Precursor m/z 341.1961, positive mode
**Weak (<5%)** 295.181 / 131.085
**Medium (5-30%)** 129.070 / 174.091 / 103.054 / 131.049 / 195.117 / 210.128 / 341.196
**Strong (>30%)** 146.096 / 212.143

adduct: [M+H]+
formula: C19H24N4O2
precursor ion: C19H25N4O2+
smiles: C1CCCCC1(O)c1cn(C(C(=O)NC2CC2)c2ccccc2)nn1
instrument: Orbitrap ID-X
collision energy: 15% (normalized)
